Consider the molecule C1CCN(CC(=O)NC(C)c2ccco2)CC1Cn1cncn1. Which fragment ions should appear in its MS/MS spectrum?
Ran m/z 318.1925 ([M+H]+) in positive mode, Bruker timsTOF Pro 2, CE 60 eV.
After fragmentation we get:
136.087 (5), 110.099 (8), 108.058 (4), 95.050 (100), 82.067 (4), 81.070 (2), 69.071 (2), 67.054 (19), 65.038 (5)
CCS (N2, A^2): 177.6
